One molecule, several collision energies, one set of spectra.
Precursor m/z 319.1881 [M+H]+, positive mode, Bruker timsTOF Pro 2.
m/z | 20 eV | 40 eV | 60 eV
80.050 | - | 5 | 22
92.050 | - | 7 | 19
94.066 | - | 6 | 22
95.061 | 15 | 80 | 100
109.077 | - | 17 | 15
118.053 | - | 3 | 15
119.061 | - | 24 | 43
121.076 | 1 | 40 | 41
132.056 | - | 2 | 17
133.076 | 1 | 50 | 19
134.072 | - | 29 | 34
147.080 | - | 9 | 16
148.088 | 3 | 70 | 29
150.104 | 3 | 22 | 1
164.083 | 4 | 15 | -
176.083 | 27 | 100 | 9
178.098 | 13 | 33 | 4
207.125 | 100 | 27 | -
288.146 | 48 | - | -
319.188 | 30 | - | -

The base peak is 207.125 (C10H15N4O+) when the collision energy is low and 95.061 (C5H7N2+) when it is high.
Major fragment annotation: 288.146 C14H18N5O2+, 207.125 C10H15N4O+, 178.098 C9H12N3O+, 176.083 C9H10N3O+, 164.083 C8H10N3O+, 150.104 C8H12N3+, 148.088 C8H10N3+, 134.072 C7H8N3+. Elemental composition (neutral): C15H22N6O2. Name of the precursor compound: (4R,5R)-1-methyl-5-(1-methyl-1H-pyrazol-5-yl)-4-{[(3-propyl-1,2,4-oxadiazol-5-yl)methyl]amino}pyrrolidin-2-one. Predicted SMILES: CCCc1noc(CNC2CC(=O)N(C)C2c2ccnn2C)n1.
